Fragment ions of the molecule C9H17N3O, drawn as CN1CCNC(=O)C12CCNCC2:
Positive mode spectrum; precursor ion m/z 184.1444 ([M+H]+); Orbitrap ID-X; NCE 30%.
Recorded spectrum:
Peak m/z	Relative	annotation
87.092	100	C4H11N2+
184.145	79	C9H18N3O+
124.076	55	C7H10NO+
98.060	51	C5H8NO+
153.102	29	C8H13N2O+
58.065	28	C3H8N+
155.118	24	C8H15N2O+
110.060	18	C6H8NO+
82.065	15	C5H8N+
141.102	15	C7H13N2O+
127.123	14	C7H15N2+
167.118	14	C9H15N2O+
166.134	14	C9H16N3+
44.050	11	C2H6N+
156.150	9	C8H18N3+
72.044	8	C3H6NO+
